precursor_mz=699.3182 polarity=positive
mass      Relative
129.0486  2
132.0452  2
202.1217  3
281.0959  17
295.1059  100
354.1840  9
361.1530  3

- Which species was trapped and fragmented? [2M+Na]+
- What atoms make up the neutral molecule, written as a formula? C20H22N2O3
- Please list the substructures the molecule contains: amide; imide; benzene ring
- 2D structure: Cc1ccc(CCNC(=O)CN2C(=O)C3C4C=CC(C4)C3C2=O)cc1
- Can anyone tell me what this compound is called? 2-{3,5-dioxo-4-azatricyclo[5.2.1.0,2,6]dec-8-en-4-yl}-N-[2-(4-methylphenyl)ethyl]acetamide
- Instrument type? Bruker timsTOF Pro 2
- Which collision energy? 60 eV
- CCS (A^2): 261.2
